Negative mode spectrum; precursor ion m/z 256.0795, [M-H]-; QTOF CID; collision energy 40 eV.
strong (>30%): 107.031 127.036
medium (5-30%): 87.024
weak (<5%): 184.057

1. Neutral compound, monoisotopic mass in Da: 257.0863
2. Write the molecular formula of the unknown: C12H13F2NO3
3. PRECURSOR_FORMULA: C12H12F2NO3-
4. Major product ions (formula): 127.036 C7H5F2-, 107.031 C7H4F-, 87.024 C7H3-
5. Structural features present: carboxylic acid, amide, benzene ring
6. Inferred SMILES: CN(CCC(=O)O)C(=O)c1ccc(C(F)F)cc1
